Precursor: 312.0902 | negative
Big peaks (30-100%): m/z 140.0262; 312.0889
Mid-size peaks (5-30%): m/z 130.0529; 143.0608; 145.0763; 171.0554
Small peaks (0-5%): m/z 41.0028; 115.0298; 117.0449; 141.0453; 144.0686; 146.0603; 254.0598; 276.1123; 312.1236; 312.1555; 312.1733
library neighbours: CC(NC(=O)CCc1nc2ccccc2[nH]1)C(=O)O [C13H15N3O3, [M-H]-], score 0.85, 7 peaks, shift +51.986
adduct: [M-H]-
formula: C17H16ClN3O
smiles: c1c(CCC(=O)Nc2ccc(C)c(Cl)c2)ccc2nc[nH]c12
name: 3-(1H-1,3-BENZODIAZOL-5-YL)-N-(3-CHLORO-4-METHYLPHENYL)PROPANAMIDE
instrument: Orbitrap ID-X, MSn scans merged into one pseudo-MS2
collision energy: NCE 20/40/45/60 merged
